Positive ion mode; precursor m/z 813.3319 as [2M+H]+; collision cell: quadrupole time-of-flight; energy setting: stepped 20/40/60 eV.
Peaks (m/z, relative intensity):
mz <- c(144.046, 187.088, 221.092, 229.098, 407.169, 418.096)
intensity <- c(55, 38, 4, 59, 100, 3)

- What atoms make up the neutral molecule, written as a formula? C20H21F3N4O2
- What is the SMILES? O1CCN(C(=O)c2cccc3cc[nH]c23)C(c2c(C)nn(CC(F)(F)F)c2C)C1
- What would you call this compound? 7-{3-[3,5-dimethyl-1-(2,2,2-trifluoroethyl)-1H-pyrazol-4-yl]morpholine-4-carbonyl}-1H-indole
